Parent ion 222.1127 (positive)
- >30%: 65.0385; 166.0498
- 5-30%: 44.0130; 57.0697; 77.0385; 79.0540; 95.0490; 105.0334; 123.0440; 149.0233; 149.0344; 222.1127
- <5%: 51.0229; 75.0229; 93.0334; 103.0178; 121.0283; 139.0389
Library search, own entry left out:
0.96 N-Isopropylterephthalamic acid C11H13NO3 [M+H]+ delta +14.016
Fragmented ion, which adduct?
[M+H]+
Formula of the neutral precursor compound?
C12H15NO3
Deduce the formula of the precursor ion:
C12H16NO3+
Exercise: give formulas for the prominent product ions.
166.0498 C8H8NO3+, 149.0233 C8H5O3+, 79.0540 C6H7+
Marker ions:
105.0334 = benzoyl, 77.0385 = phenyl, 57.0697 = butyl cation
Propose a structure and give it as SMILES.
CC(C)(C)NC(=O)c1ccc(C(=O)O)cc1
What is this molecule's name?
4-(tert-butylcarbamoyl)benzoic acid
Which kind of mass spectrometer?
Orbitrap ID-X, MSn scans merged into one pseudo-MS2
Which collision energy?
stepped or merged NCE 15/20/30/40/60
